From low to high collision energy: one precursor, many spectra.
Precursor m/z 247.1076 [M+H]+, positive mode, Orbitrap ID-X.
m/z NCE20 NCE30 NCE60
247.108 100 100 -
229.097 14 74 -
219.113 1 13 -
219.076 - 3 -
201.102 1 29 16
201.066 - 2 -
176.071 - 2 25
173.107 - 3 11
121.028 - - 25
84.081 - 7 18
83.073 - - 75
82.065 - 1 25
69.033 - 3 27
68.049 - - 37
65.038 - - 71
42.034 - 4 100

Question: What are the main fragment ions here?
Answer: 229.097 C13H13N2O2+, 219.113 C12H15N2O2+, 201.102 C12H13N2O+, 173.107 C11H13N2+, 121.028 C7H5O2+
Question: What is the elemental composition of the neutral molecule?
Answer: C13H14N2O3
Question: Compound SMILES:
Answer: COc1ccc(C(=O)O)cc1-n1nc(C)cc1C
